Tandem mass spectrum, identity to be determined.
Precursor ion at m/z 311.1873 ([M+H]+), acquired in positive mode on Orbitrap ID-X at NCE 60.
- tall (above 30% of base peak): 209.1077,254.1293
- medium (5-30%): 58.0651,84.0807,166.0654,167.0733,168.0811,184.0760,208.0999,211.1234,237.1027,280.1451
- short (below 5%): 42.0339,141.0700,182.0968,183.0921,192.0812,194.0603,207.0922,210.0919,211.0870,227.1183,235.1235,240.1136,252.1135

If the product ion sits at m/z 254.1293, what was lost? C3H7N. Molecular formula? C18H22N4O. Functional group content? amide; tertiary amine; aniline nitrogen; benzene ring; pyridine; piperazine. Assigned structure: Cc1ccccc1-c1cc(N2CCN(C)CC2)ncc1C(N)=O.
